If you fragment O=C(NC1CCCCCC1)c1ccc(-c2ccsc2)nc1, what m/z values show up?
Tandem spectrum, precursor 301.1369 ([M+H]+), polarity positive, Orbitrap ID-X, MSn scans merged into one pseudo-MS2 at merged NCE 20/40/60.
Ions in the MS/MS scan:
52.0181   72, 78.0337   92, 96.0443   150, 162.0371   268, 178.0321   221, 190.0320   162, 205.0430   1000, 301.1369   904
